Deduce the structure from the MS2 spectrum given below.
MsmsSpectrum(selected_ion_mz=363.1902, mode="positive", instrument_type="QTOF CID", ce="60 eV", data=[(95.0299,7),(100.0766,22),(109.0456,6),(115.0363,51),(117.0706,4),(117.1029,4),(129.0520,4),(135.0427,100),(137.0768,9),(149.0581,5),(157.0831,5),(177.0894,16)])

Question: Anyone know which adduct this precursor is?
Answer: [M+H]+
Question: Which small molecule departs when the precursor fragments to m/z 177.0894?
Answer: C8H14N2O3
Question: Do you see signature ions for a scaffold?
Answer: 100.0766 = methylene-morpholinium
Question: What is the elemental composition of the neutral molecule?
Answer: C17H25F3N2O3
Question: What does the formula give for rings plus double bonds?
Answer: 5
Question: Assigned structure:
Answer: CC(=O)NCC1CN(C(=O)C2C3CCC(CC3)C2C(F)(F)F)CCO1
